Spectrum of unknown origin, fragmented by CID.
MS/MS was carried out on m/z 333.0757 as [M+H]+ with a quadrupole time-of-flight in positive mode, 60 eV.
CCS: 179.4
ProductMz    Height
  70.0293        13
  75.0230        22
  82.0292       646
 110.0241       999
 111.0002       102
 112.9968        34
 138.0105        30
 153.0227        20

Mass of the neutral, [M+H]+ basis: 333.0757 - 1.0073 = 332.0684 Da
Formula: C15H13ClN4O3, +2.4 ppm, RDBE 11 (one of 99 candidates at 10 ppm).
The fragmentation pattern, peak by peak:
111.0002 C6H4Cl+, loss of C9H10N4O3
110.0241 C5H4NO2+, loss of C10H10ClN3O
82.0292 C4H4NO+, loss of C11H10ClN3O2
Likely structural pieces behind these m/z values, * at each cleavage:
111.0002 *c1ccc(Cl)cc1
110.0241 *C(=O)c1cc(C)no1
82.0292 *c1cc(C)no1
The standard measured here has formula C15H13ClN4O3 and structure Cc1cc(C(=O)NC(C)c2nc(-c3ccc(Cl)cc3)no2)on1.
